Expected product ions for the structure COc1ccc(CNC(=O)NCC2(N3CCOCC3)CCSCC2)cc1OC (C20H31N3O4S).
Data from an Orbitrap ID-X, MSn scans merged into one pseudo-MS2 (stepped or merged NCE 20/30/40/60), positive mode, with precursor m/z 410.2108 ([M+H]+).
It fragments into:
Large, over 30%: 151.0754 [C9H11O2+] 107.0491 [C7H7O+] | Medium, 5 to 30%: 105.0335 [C7H5O+] 130.0685 [C6H12NS+] 410.2116 [C20H32N3O4S+] 79.0542 [C6H7+] 323.1427 [C16H23N2O3S+] 88.0756 [C4H10NO+] 113.0419 [C6H9S+] 108.0570 [C7H8O+] 135.0441 [C8H7O2+] 78.0464 [C6H6+] 77.0385 [C6H5+] 91.0542 [C7H7+] 90.0464 [C7H6+] | Small, up to 5%: 243.1162 [C11H19N2O2S+]
